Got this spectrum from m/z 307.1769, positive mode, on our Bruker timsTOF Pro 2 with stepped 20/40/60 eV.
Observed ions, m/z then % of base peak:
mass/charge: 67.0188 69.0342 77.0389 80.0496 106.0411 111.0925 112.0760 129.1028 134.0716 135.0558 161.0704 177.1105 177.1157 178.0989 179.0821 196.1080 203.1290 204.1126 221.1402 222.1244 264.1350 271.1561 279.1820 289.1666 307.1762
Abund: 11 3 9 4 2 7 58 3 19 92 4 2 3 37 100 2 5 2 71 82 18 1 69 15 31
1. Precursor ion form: [M+H]+
2. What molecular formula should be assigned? C15H22N4O3
3. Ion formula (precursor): C15H23N4O3+
4. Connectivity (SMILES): c12c(C(=O)N3CCNC(=O)C3(C)C)n[nH]c1C(C)OC(C)C2
